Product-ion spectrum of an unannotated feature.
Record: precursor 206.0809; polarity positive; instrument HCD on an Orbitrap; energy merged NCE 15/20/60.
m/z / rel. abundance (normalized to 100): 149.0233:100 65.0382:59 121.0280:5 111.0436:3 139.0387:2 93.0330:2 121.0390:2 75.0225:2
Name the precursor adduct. [M+H]+
Monoisotopic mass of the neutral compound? 205.0739
Precursor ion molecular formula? C11H12NO3+
For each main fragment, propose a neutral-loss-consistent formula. 149.0233 C8H5O3+, 121.0280 C7H5O2+
Peak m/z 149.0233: C8H5O3+
Which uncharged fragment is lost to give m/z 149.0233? C3H7N
Assigned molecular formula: C11H11NO3
Degree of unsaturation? 7
Q: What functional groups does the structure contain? carboxylic acid; amide; benzene ring
Structure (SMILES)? O=C(O)c1ccc(C(=O)NC2CC2)cc1
